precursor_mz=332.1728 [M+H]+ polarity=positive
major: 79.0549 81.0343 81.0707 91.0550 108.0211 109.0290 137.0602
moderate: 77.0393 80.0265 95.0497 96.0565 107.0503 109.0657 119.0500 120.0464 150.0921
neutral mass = 331.1644
candidate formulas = C8H23ClFN9O2 (+2.4 ppm), C16H21N5O3 (+3.3 ppm), C14H18FN9 (-4.2 ppm), C12H27ClFN3O4 (-5.7 ppm), C13H22F5N3O (-8.4 ppm); 35 CHNOPSFCl formulas within 10 ppm
formula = C16H21N5O3
rdbe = 9
smiles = CCCc1occc1C(=O)N1Cc2nnc(C)n2CC1C(=O)NC
instrument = Bruker timsTOF Pro 2
collision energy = 60 eV
ccs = 179.7
